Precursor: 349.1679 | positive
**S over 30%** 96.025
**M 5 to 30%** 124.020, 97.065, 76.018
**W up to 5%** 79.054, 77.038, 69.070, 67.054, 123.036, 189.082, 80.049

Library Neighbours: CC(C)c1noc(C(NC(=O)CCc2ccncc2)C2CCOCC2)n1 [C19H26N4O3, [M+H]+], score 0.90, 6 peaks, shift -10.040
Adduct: [M+H]+
Candidate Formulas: C14H22F2N4O4 (-0.8 ppm), C17H21FN4O3 (+2.5 ppm), C17H29FO2S2 (+3.8 ppm), C14H25FN4O3S (-7.2 ppm), C12H24N6O4S (+7.6 ppm); 58 CHNOPSFCl formulas within 10 ppm
Formula: C17H21FN4O3
Precursor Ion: C17H22FN4O3+
Smiles: CC(C)c1noc(C(NC(=O)c2ccc(F)cn2)C2CCOCC2)n1
Instrument: Bruker timsTOF Pro 2
Collision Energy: 60 eV
Ccs: 183.2
